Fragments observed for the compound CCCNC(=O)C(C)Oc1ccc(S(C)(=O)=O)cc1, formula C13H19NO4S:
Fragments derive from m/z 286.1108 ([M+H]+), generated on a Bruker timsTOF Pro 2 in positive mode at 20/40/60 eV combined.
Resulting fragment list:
strong (>30%): 86.098 [C5H12N+] 199.043 [C9H11O3S+] 286.112 [C13H20NO4S+]
medium (5-30%): 86.061 [C4H8NO+] 91.055 [C7H7+] 100.077 [C5H10NO+] 114.092 [C6H12NO+] 115.100 [C6H13NO+] 120.058 [C8H8O+] 173.028 [C7H9O3S+]
weak (<5%): 87.069 [C4H9NO+] 119.050 [C8H7O+]
CCS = 175.0
